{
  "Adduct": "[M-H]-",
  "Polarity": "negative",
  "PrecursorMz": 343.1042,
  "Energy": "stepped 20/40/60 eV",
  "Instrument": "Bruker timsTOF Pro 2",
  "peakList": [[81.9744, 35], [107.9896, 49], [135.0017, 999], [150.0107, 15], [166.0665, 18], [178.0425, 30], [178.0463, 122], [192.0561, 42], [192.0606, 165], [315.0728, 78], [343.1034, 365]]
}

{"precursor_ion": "C17H16FN4OS-", "formula": "C17H17FN4OS", "groups": "amide; benzene ring; thiophene; pyrimidine; aryl fluoride", "smiles": "n1cnc(N(CC)CC(=O)NCc2ccc(F)cc2)c2sccc12"}
